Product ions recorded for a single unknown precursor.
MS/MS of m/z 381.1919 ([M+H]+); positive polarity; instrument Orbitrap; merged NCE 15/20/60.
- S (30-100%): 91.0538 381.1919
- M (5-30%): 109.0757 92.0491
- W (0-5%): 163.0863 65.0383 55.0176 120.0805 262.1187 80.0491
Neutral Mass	380.1848
Fragments	109.0757 C6H9N2+; 92.0491 C6H6N+; 91.0538 C7H7+
Diagnostic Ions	91.0538 = benzyl/tropylium
Formula	C21H24N4O3
Groups	amide, lactam, benzene ring, pyridine
Smiles	O=C(CCNC(=O)C1CC(=O)N(Cc2ccccc2)C1)NCc1cccnc1
